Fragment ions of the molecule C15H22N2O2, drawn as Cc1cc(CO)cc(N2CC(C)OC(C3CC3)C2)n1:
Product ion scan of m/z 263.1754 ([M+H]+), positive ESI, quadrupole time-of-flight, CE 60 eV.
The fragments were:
ProductMz	INTENSITY
189.103	0.15
177.102	0.09
163.087	1.00
159.092	0.16
149.108	0.12
146.084	0.41
145.077	0.22
138.079	0.20
133.076	0.21
123.068	0.16
122.060	0.14
109.076	0.12
104.050	0.32
94.066	0.38
93.058	0.08
92.050	0.08
82.065	0.08
80.050	0.22
77.039	0.55
CCS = 167.3
